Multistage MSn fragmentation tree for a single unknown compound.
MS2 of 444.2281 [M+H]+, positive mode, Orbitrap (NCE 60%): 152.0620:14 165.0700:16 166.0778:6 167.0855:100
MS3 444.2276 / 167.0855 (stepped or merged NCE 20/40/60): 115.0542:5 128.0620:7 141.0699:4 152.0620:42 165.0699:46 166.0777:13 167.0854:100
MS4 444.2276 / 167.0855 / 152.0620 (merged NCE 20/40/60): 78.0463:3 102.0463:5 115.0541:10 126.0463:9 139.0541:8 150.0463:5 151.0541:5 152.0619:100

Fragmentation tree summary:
C27H30N3O3+, minus C14H19N3O3 gives C13H11+, minus CH3 gives C12H8+
Q: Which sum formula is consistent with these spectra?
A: C27H29N3O3
Q: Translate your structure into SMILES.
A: c1cccc(C(NC(=O)NCC2CC(=O)N(c3ccc(OCC)cc3)C2)c2ccccc2)c1
